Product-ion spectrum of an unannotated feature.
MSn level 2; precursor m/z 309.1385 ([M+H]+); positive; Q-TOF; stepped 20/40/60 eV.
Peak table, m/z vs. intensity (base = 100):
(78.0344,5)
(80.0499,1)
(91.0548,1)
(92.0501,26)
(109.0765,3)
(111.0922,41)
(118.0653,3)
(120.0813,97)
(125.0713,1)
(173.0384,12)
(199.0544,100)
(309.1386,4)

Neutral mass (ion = [M+H]+): 309.1385 - 1.0073 = 308.1312 Da.
Of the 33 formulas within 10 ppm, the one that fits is C14H20N4O2S (+1.7 ppm, RDBE 7).
My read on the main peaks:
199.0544 C8H11N2O2S+, loss of C6H10N2
120.0813 C8H10N+, loss of C6H11N3O2S
111.0922 C6H11N2+, loss of C8H10N2O2S
92.0501 C6H6N+, loss of C8H15N3O2S
78.0344 C5H4N+, loss of C9H17N3O2S
Observed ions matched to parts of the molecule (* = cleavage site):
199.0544 *S(=O)(=O)NC(CC)c1ccccn1
120.0813 *C(CC)c1ccccn1
111.0922 *c1c(C)nn(C)c1C
92.0501 *C(*)c1ccccn1
Thus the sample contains 1,3,5-trimethyl-N-[(1R)-1-(pyridin-2-yl)propyl]-1H-pyrazole-4-sulfonamide (C14H20N4O2S), drawn as CCC(NS(=O)(=O)c1c(C)nn(C)c1C)c1ccccn1.
